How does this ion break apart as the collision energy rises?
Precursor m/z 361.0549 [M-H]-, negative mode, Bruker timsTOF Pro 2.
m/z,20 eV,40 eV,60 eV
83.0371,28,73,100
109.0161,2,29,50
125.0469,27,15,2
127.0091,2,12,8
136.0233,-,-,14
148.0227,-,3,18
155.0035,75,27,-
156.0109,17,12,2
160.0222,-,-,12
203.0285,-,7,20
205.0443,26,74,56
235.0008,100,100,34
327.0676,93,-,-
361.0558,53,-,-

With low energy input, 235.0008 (C10H7N2OS2-) is the prominent product ion; with high energy input, 83.0371 (C2H3N4-) is.
Question: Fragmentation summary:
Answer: 235.0008 C10H7N2OS2-; 205.0443 C10H9N2OS-; 203.0285 C10H7N2OS-; 155.0035 C4H3N4OS-; 127.0091 C3H3N4S-; 125.0469 C4H5N4O-; 109.0161 C3HN4O-; 83.0371 C2H3N4-
Question: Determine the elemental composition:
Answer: C14H14N6O2S2
Question: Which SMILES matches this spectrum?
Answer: O=C(CSCc1nc2sc3c(c2c(=O)[nH]1)CCC3)Nc1nnc[nH]1
